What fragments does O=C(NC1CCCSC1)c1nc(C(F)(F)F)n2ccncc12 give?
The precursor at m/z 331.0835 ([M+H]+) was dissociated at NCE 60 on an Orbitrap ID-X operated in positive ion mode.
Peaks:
tall (> 30 %)	101.042 [C5H9S+]
medium (5–30 %)	55.054 [C4H7+]; 58.995 [C2H3S+]; 67.054 [C5H7+]; 187.035; 188.043 [C7H5F3N3+]; 231.049 [C8H6F3N4O+]
